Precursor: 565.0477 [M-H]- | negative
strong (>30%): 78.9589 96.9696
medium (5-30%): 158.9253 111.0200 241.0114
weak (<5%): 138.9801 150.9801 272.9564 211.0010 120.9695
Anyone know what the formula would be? C15H24N2O17P2. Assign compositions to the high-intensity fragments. 241.0114 C6H10O8P-; 158.9253 HO6P2-; 111.0200 C4H3N2O2-; 96.9696 H2O4P-; 78.9589 O3P-. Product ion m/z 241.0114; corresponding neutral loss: C9H13N2O9P. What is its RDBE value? 6. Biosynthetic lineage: Carbohydrates > Aminosugars and aminoglycosides. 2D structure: O=c1ccn(C2OC(COP(=O)(O)OP(=O)(O)OC3OC(CO)C(O)C(O)C3O)C(O)C2O)c(=O)[nH]1. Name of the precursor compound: UDP-D-glucose. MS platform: Orbitrap ID-X. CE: NCE 60.
